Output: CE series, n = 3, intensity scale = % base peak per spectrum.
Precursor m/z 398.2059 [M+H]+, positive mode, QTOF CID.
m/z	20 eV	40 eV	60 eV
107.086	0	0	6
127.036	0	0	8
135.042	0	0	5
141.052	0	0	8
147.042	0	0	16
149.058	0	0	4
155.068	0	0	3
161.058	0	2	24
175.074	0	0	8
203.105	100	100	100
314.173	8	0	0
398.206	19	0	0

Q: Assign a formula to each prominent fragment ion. 203.105 C11H14F3+, 161.058 C8H8F3+, 147.042 C7H6F3+. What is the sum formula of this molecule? C20H26F3N3O2. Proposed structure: Cc1noc(C2CCCCN2C(=O)C23CC4CC(C2)CC(C(F)(F)F)(C4)C3)n1. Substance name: 2-(3-methyl-1,2,4-oxadiazol-5-yl)-1-[3-(trifluoromethyl)adamantane-1-carbonyl]piperidine.
